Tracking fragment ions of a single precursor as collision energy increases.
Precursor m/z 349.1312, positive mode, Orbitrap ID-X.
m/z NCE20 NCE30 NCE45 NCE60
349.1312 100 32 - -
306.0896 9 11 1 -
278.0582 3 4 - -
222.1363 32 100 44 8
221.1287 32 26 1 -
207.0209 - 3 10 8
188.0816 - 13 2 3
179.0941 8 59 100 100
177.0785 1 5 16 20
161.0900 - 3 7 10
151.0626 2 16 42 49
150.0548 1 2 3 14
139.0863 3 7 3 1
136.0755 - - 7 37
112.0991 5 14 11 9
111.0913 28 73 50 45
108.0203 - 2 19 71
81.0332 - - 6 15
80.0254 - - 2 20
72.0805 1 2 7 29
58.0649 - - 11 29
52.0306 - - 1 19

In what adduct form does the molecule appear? [M+H]+. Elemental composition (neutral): C18H21ClN2O3. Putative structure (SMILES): CCN1CCN(C(=O)c2ccc(COc3cccc(Cl)c3)o2)CC1. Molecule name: 1-{5-[(3-chlorophenoxy)methyl]-2-furoyl}-4-ethylpiperazine.
